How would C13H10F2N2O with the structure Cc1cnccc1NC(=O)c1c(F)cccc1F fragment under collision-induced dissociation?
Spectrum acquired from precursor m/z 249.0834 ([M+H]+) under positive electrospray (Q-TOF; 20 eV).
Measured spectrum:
110.060; 100
140.031; 3
141.015; 11
249.084; 84
